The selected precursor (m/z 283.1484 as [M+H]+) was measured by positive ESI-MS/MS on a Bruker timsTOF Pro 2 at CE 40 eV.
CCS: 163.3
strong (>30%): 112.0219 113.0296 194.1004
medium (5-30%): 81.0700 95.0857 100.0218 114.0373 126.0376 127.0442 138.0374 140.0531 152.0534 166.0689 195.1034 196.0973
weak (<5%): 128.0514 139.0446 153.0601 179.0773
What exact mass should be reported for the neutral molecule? 282.1402
Molecular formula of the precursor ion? C14H23N2O2S+
Identify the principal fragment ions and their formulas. 194.1004 C11H16NS+; 126.0376 C6H8NS+; 113.0296 C5H7NS+; 112.0219 C5H6NS+; 100.0218 C4H6NS+
m/z 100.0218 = C4H6NS+
Single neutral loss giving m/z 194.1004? C3H7NO2
Which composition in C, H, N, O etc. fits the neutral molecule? C14H22N2O2S
Ring/double-bond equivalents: 5
Substructures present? amide, methoxy, thiazole
Elucidated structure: COCC(=O)NC1(c2nc(C)cs2)CCCCCC1
